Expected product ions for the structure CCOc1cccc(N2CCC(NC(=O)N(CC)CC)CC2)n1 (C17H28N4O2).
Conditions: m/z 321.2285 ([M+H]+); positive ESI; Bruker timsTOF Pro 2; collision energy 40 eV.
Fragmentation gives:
{"peaks": {"72.0455": 18, "74.0973": 4, "84.0816": 10, "94.0296": 5, "100.0763": 25, "123.0560": 100, "149.0714": 14, "151.0872": 30, "159.0925": 3, "175.0874": 9, "177.1029": 57, "202.0982": 5, "203.1188": 2, "205.1343": 10, "219.1007": 7, "220.1087": 100, "248.1400": 68}}
